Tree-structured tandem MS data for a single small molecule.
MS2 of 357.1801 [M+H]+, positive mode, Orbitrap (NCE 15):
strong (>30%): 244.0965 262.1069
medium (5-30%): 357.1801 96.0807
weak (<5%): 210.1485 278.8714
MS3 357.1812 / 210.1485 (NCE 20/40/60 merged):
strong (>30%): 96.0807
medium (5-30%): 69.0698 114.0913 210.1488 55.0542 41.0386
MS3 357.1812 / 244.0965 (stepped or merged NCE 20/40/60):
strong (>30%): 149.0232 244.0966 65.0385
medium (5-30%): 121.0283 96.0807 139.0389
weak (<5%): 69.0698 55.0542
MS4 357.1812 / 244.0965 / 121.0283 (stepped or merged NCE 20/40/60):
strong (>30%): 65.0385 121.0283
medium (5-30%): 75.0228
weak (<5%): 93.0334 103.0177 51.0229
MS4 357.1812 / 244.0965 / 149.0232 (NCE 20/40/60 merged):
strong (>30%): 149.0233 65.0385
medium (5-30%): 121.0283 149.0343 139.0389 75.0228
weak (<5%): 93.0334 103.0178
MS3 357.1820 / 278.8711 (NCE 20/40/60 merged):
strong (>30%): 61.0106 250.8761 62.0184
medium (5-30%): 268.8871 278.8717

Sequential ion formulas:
C20H25N2O4+, minus C6H11NO gives C14H14NO3+, minus C7H9NO gives C7H5O2+
formula: C20H24N2O4
class: Benzenoids > Benzene and substituted derivatives > Benzoic acids and derivatives
smiles: O=C1CCCCCN1C(=O)c1cccc(C(=O)N2CCCCCC2=O)c1
